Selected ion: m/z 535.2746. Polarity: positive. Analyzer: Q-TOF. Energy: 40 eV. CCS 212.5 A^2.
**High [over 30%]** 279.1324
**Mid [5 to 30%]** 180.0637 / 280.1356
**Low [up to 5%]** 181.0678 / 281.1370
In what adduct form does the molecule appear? [2M+Na]+
Mass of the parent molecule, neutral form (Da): 256.1423
Which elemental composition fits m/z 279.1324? C12H20N2NaO4+
Assigned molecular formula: C12H20N2O4
Proposed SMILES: CCN(CCC(=O)O)C(=O)C1CCN(C)C(=O)C1
